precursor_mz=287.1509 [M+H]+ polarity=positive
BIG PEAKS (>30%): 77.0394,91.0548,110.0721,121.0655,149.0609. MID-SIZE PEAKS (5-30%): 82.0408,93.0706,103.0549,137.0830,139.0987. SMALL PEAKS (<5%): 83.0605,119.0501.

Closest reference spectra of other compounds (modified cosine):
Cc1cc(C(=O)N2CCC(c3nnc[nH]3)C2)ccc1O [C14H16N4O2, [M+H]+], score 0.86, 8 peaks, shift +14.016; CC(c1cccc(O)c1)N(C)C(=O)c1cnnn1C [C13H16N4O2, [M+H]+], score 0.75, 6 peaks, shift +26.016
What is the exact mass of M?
286.1430
Formula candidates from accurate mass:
C8H18N10S (-0.1 ppm), C15H18N4O2 (+2.3 ppm), C12H22N4O2S (-9.5 ppm); 23 CHNOPSFCl formulas within 10 ppm
Neutral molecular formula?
C15H18N4O2
Calculate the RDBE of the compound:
9
Annotation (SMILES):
c1(C)c(C)ccc(C(=O)N2CCC(c3nnc[nH]3)C2)c1O
MS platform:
Bruker timsTOF Pro 2
Which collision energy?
60 eV
CCS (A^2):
167.1
